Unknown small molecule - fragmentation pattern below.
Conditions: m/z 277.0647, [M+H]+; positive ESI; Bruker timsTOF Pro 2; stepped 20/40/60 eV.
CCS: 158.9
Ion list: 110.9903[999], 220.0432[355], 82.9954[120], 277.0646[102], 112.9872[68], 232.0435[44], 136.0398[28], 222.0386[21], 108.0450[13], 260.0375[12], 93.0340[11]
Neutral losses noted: CH3NO (formamide (or NH3 + CO)) to 232.0435. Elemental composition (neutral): C13H12N2O3S. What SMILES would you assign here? NC(=O)COc1cccc(NC(=O)c2ccsc2)c1.
